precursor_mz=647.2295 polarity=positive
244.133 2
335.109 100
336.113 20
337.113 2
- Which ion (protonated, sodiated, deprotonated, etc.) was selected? [2M+Na]+
- State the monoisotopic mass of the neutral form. 312.1198
- Composition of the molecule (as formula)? C14H15F3N4O
- Instrument: Bruker timsTOF Pro 2
- Collision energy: 20 eV
- Collision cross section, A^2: 242.7
